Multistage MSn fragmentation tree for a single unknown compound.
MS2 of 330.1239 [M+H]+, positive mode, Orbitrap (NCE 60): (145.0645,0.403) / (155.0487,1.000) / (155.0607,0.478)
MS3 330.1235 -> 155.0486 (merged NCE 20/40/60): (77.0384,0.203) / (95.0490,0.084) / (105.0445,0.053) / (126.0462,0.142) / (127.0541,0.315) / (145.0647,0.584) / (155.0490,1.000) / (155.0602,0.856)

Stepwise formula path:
C20H16N3O2+ -(C9H9N3O)-> C11H7O+
formula: C20H15N3O2
smiles: O=C(NCc1n[nH]c(=O)c2ccccc12)c1ccc2ccccc2c1
